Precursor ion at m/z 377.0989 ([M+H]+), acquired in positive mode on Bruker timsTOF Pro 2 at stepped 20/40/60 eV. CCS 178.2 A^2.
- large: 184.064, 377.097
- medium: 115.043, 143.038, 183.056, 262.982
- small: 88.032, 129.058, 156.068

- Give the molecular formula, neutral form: C17H21BrN4O
- Structure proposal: CNCC1CCN(C(=O)c2cc(C)n(-c3ccc(Br)cc3)n2)C1
